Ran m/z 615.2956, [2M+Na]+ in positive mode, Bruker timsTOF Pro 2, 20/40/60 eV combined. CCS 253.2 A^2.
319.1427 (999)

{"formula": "C18H20N2O2", "precursor_ion": "C36H40N4NaO4+"}
